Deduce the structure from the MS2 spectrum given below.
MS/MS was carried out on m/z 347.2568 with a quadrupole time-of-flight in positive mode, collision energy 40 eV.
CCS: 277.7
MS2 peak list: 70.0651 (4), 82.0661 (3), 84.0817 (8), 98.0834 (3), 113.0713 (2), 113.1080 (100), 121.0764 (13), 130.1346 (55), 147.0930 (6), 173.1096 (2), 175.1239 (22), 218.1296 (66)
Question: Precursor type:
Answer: [M+H]+
Question: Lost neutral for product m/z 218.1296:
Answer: C6H15N3
Question: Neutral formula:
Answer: C18H30N6O
Question: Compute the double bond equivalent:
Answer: 7
Question: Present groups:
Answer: primary amine; tertiary amine; aniline nitrogen; urea; pyridine; piperidine; piperazine
Question: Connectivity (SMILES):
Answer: Cc1ccc(N2CCC(NC(=O)N3CCN(C)CC3CN)CC2)nc1
Question: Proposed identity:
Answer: 2-(aminomethyl)-4-methyl-N-[1-(5-methylpyridin-2-yl)piperidin-4-yl]piperazine-1-carboxamide
